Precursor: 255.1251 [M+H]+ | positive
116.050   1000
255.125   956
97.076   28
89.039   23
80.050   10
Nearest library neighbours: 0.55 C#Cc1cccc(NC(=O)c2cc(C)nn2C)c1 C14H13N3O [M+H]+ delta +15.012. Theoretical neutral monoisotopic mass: 254.1168. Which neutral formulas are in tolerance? C11H23FOS2 (+1.5 ppm), C6H16ClFN8 (+3.1 ppm), C14H14N4O (+4.2 ppm), C9H14F4N4 (+9.3 ppm); 16 CHNOPSFCl formulas within 10 ppm. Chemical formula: C14H14N4O. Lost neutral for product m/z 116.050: C6H9N3O. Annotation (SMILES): N#Cc1ccc(CNc2nnc(CC3CC3)o2)cc1. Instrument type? Bruker timsTOF Pro 2. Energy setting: 20 eV.
